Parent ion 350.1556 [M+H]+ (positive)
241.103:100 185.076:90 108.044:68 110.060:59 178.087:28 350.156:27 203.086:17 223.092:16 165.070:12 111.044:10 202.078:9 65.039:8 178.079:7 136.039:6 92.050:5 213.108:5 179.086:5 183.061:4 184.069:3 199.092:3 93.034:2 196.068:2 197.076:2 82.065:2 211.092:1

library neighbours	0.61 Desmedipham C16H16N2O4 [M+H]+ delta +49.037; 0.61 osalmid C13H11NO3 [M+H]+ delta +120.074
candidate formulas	C16H28ClNO3S (+1.4 ppm), C22H20FNO2 (+1.5 ppm), C14H21F6NO2 (+1.9 ppm), C11H23ClF3N5O2 (-2.6 ppm), C12H21F2N7OS (-3.8 ppm); 31 CHNOPSFCl formulas within 5 ppm
formula	C22H20FNO2
fragments	241.103 C16H14FO+, 185.076 C13H10F+, 178.087 C10H12NO2+, 110.060 C6H8NO+, 108.044 C6H6NO+
smiles	C(CCc1ccc(-c2ccccc2F)cc1)C(=O)Nc1ccc(O)cc1
name	CMPD1
instrument	Orbitrap ID-X
collision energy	stepped or merged NCE 20/30/60
